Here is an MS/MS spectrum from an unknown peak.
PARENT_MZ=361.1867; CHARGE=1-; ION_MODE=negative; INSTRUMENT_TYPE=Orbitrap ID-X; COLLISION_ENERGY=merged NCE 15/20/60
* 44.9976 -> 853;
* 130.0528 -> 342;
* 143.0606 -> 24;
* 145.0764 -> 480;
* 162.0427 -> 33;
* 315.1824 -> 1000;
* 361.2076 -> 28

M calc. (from [M+HCOO]-): 361.1867 - 44.9982 = 316.1885 Da
12 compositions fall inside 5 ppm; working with C17H24N4O2 (-4.5 ppm; RDBE 8).
Working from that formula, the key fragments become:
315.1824 C17H23N4O2-, loss of formic acid from the adduct (CH2O2)
145.0764 C9H9N2-, loss of C9H16N2O4
130.0528 C8H6N2-, loss of C10H19N2O4
Cleavage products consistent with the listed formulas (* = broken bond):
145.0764 *Cn1c(C)nc2ccccc21
130.0528 *n1c(C)nc2ccccc21
The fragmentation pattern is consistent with Cc1nc2ccccc2n1CC(=O)NCCCN1CCOCC1, formula C17H24N4O2.
